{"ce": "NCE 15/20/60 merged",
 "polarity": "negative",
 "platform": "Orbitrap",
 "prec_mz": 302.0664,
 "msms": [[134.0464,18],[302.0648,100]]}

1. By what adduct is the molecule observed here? [M+Cl]-
2. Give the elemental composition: C10H13N5O4
3. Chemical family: Purine nucleosides
4. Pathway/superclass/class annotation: Carbohydrates > Nucleosides > Purine nucleos(t)ides
5. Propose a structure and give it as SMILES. Nc1ncnc2c1ncn2C1OC(CO)C(O)C1O
6. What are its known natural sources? Crocus sativus, Ophiocordyceps sinensis, Panax ginseng and others
